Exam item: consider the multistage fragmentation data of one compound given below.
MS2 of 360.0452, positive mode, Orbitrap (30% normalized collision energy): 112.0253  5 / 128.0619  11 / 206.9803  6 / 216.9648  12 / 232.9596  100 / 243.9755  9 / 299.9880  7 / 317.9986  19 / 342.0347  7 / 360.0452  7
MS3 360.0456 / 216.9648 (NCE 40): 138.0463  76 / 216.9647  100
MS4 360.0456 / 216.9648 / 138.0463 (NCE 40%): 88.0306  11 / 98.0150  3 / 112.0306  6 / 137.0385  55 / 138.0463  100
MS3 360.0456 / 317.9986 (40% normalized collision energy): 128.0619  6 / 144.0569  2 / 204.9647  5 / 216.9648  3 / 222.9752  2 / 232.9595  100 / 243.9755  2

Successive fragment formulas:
C15H15BrN5O+, minus C4H9N5O gives C11H6Br+, minus Br gives C11H6+
C15H15BrN5O+, minus C3H6 gives C12H9BrN5O+
1. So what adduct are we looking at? [M+H]+
2. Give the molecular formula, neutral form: C15H14BrN5O
3. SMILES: CCCn1nnc(NC(=O)c2cccc3c(Br)cccc23)n1
